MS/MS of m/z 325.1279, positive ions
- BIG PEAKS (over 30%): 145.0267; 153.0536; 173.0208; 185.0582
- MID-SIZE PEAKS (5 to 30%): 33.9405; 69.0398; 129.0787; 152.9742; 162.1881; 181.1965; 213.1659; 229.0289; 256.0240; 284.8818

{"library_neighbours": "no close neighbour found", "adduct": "[M+H]+", "formula": "C15H15F3N4O", "groups": "amide; benzene ring; piperidine; aryl fluoride", "smiles": "O=C(c1ccc(C(F)F)c(F)c1)N1CCC(n2ccnn2)CC1", "instrument": "Bruker timsTOF Pro 2", "collision_energy": "40 eV"}
